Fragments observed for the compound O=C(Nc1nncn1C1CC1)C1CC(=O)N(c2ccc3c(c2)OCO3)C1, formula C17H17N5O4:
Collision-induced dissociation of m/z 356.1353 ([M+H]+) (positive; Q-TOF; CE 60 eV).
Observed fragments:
strong (>30%): 125.0831 [C5H9N4+] 150.0559 [C8H8NO2+]
medium (5-30%): 92.0503 [C6H6N+] 93.0342 [C6H5O+] 118.0660 [C8H8N+] 120.0453 [C7H6NO+] 121.0294 [C7H5O2+] 122.0367 [C5H4N3O+] 146.0611 [C9H8NO+] 161.0829 [C8H9N4+] 162.0191 [C8H4NO3+] 163.0267 [C6H3N4O2+] 174.0559 [C10H8NO2+] 179.0935 [C8H11N4O+] 203.0584
weak (<5%): 204.0662 [C11H10NO3+]
